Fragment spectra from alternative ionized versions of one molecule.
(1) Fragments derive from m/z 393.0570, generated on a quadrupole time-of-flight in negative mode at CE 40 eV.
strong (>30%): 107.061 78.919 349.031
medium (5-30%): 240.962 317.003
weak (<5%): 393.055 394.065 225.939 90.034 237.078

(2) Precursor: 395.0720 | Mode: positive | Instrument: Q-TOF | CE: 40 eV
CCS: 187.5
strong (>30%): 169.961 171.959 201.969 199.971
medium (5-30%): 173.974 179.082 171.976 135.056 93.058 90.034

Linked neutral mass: 394.0643 from 393.0570 as [M-H]-; 394.0647 from 395.0720 as [M+H]+
Neutral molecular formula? C16H19BrN4O3. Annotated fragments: from the [M-H]- precursor, 349.031 C14H14BrN4O2-; 317.003 C13H10BrN4O-; 240.962 C8H6BrN2O2-; 107.061 C6H7N2-; 78.919 Br-. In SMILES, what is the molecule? COc1ncc(Br)cc1CNC(=O)c1n[nH]c2c1CC(C)OC2C.
